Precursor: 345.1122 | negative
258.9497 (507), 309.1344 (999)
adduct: [M+Cl]-
neutral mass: 310.1430
candidate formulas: C9H19F5N4O2 (-0.1 ppm), C17H18N4O2 (-0.6 ppm), C9H22N6O4S (+1.5 ppm), C16H22O6 (+3.7 ppm), C10H15FN10O (+4.4 ppm); 18 CHNOPSFCl formulas within 5 ppm
formula: C17H18N4O2
name: N-[3-(1H-imidazol-1-yl)propyl]-5-methyl-3-phenyl-1,2-oxazole-4-carboxamide
smiles: C(CCNC(=O)c1c(-c2ccccc2)noc1C)n1ccnc1
instrument: Orbitrap ID-X
collision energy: 20% (normalized)
